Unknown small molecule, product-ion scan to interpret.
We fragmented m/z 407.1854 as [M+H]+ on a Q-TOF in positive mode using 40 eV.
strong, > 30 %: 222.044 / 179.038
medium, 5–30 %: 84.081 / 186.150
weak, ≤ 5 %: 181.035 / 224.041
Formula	C20H27ClN4O3
Smiles	Cn1c(CNC(=O)N2CCC(OCC3CCOC3)CC2)nc2cccc(Cl)c21
